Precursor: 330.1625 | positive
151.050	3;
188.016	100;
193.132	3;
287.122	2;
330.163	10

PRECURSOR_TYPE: [M+H]+. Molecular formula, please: C18H23N3OS. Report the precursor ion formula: C18H24N3OS+. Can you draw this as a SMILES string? c1c(OC)cccc1N1CCN(Cc2csc(C3CC3)n2)CC1. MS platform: Orbitrap ID-X. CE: NCE 30.
